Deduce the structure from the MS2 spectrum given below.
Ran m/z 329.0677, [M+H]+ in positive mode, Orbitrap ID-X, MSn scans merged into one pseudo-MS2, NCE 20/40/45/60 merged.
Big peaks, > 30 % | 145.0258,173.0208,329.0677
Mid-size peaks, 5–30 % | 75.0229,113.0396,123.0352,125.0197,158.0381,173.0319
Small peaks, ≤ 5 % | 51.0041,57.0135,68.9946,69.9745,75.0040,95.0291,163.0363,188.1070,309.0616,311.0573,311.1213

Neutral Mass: 328.0606
Precursor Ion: C13H12F3N4OS+
Fragments: 173.0208 C8H4F3O+, 145.0258 C7H4F3+, 75.0229 C6H3+
Formula: C13H11F3N4OS
Rdbe: 9
Groups: amide; thioether; benzene ring; trifluoromethyl
Smiles: O=C(Nc1nnc2n1CCCS2)c1cccc(C(F)(F)F)c1
